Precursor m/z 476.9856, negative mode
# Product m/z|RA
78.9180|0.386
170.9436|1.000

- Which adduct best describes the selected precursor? [M+Cl]-
- What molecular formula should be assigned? C20H15BrN2O5
- Molecular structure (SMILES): O=C(NN=Cc1ccc(COc2ccc(Br)cc2)o1)c1ccc2c(c1)OCO2
- MS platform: Orbitrap ID-X
- Energy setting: NCE 15/20/60 merged
